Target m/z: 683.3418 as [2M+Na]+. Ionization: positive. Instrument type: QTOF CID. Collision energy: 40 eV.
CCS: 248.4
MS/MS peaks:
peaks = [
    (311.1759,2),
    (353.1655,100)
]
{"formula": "C16H24F2N2O3"}
